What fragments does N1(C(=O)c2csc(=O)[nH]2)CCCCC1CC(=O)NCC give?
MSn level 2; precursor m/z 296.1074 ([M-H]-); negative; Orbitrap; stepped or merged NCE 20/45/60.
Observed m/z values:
{"peaks": [[296.108, 1.000, "C13H18N3O3S-"], [99.986, 0.689, "C3H2NOS-"], [65.998, 0.145], [41.998, 0.119, "CNO-"], [124.076, 0.054, "C7H10NO-"], [251.050, 0.053, "C11H11N2O3S-"], [142.992, 0.052, "C4H3N2O2S-"], [56.980, 0.051], [40.019, 0.045, "C2H2N-"], [70.983, 0.043, "C2HNS-"], [97.994, 0.021, "C3H2N2S-"]]}
